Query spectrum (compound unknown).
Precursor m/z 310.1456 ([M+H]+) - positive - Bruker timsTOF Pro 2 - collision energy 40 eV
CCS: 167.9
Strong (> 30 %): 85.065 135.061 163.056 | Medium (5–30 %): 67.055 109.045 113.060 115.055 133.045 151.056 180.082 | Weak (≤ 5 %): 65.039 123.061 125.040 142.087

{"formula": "C16H20FNO4", "smiles": "O=C(O)C(CNC(=O)C1CCCOC1)Cc1cccc(F)c1"}
